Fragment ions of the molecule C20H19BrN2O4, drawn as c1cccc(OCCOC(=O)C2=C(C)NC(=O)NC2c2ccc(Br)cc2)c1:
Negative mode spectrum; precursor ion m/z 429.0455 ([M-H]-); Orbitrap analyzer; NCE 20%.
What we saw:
strong (>30%): 93.034 [C6H5O-] 429.044 [C20H18BrN2O4-]
medium (5-30%): 41.998 [CNO-] 290.976 [C12H8BrN2O2-]
